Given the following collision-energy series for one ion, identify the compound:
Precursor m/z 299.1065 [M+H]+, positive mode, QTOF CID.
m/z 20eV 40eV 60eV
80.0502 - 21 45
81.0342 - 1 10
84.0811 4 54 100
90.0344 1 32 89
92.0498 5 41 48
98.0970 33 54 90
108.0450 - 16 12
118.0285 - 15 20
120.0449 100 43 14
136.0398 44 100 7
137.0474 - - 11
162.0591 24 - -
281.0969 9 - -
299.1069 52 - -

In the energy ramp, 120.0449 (C7H6NO+) starts as the base peak and 84.0811 (C5H10N+) ends as it.
FRAGMENTS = 162.0591 C6H12NO2S+; 137.0474 C7H7NO2+; 136.0398 C7H6NO2+; 120.0449 C7H6NO+; 118.0285 C7H4NO+; 108.0450 C6H6NO+; 98.0970 C6H12N+; 92.0498 C6H6N+
FORMULA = C13H18N2O4S
SMILES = CC1CCCN(S(=O)(=O)Nc2cccc(C(=O)O)c2)C1
NAME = 3-{[(3-methylpiperidin-1-yl)sulfonyl]amino}benzoic acid
